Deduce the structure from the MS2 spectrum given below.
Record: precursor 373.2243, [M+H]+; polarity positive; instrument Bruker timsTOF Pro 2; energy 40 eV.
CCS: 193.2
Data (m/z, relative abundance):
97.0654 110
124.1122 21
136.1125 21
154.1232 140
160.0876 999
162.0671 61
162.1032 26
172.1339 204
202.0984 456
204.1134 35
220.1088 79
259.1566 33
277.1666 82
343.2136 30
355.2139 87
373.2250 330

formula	C20H28N4O3
smiles	Cc1nc2ccnn2c(C)c1CCC(=O)N1CC(C)OC2(CCOCC2)C1
